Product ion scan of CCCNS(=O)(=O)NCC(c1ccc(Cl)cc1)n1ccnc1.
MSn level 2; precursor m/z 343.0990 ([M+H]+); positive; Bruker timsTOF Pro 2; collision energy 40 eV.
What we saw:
[154.0425,100] "C8H9ClN+"|[119.0736,43] "C8H9N+"|[118.0656,25] "C8H8N+"|[69.0458,24] "C3H5N2+"|[117.0578,15] "C8H7N+"|[152.0266,6] "C8H7ClN+"
[91.0548,5] "C7H7+"|[139.0316,4] "C8H8Cl+"|[153.0351,3]|[125.0154,2] "C7H6Cl+"
CCS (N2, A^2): 182.3
